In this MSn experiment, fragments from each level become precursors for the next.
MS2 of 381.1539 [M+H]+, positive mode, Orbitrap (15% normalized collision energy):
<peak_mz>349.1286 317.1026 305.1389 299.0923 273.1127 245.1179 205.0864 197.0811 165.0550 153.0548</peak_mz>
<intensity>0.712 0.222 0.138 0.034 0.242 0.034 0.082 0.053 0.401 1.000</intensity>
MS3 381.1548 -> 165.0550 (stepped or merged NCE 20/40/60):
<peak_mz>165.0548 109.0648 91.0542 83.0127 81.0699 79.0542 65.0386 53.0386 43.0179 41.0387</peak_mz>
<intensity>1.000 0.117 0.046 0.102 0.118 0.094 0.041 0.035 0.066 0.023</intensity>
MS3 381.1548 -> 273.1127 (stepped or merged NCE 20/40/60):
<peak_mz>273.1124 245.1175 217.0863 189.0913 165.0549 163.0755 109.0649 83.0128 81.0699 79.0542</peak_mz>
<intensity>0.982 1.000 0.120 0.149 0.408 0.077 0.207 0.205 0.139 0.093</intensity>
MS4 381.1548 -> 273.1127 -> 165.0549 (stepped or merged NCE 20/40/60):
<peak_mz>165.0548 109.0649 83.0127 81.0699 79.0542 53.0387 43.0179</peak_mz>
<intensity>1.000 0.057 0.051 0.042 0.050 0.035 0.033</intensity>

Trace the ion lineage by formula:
C19H25O8+ -(C10H16O5)-> C9H9O3+
C19H25O8+ -(C3H8O4)-> C16H17O4+ -(C7H8O)-> C9H9O3+
Formula	C19H24O8
Class	Benzoic acids and derivatives
Smiles	COC(=O)c1c(C)cc(O)c(C)c1OC1C(=O)C(C)=C(O)C(O)C1(C)OC
Name	methyl 2-(4,5-dihydroxy-6-methoxy-3,6-dimethyl-2-oxocyclohex-3-en-1-yl)oxy-4-hydroxy-3,6-dimethylbenzoate
Reported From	Penicillium roseopurpureum
